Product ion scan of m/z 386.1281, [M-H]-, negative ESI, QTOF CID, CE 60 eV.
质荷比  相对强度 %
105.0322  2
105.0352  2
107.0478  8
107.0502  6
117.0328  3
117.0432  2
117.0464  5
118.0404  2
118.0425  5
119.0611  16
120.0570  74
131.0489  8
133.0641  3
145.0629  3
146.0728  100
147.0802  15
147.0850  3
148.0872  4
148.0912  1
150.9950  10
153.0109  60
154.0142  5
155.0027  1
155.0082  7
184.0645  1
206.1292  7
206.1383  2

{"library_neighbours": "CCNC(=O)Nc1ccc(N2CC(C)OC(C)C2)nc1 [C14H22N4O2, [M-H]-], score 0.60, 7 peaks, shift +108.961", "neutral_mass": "387.1350", "formula": "C20H22ClN3O3", "fragments": "153.0109 C8H6ClO-, 146.0728 C8H8N3-, 120.0570 C6H6N3-", "smiles": "N1(c2ccc(NC(=O)C3Cc4cc(Cl)ccc4O3)cn2)CC(C)OC(C)C1"}
